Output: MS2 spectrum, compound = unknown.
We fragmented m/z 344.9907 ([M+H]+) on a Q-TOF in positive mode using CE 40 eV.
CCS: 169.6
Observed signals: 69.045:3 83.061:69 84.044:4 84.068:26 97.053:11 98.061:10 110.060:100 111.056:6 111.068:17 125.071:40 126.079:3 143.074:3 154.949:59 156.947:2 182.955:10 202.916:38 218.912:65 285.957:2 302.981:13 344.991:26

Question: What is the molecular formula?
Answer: C12H13BrN2O3S
Question: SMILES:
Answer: Cc1nc(C)c(CNS(=O)(=O)c2ccc(Br)cc2)o1
